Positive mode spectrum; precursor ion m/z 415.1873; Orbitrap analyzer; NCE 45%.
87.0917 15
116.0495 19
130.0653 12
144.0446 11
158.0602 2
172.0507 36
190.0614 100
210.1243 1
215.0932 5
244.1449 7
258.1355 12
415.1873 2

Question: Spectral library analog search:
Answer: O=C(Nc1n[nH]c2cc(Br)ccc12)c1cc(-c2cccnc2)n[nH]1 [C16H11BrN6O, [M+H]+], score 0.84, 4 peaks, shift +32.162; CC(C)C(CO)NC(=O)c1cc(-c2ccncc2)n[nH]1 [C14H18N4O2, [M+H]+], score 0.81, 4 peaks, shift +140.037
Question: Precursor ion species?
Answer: [M+H]+
Question: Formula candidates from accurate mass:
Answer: C23H22N6O2 (-1.0 ppm), C21H35O2PS2 (-3.8 ppm), C31H23F (+4.0 ppm), C22H26F4O3 (-4.3 ppm); 68 CHNOPSFCl formulas within 5 ppm
Question: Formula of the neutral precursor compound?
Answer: C23H22N6O2
Question: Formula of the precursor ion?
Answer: C23H23N6O2+
Question: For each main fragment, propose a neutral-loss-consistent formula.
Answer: 190.0614 C9H8N3O2+, 172.0507 C9H6N3O+, 130.0653 C9H8N+, 116.0495 C8H6N+, 87.0917 C4H11N2+
Question: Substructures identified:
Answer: amide; benzene ring; pyridine; indole; piperazine; pyrazole
Question: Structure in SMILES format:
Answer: O=C(Cc1c[nH]c2ccccc12)N1CCN(C(=O)c2cc(-c3ccncc3)n[nH]2)CC1
Question: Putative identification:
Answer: 2-(1H-INDOL-3-YL)-1-{4-[5-(PYRIDIN-4-YL)-1H-PYRAZOLE-3-CARBONYL]PIPERAZIN-1-YL}ETHAN-1-ONE
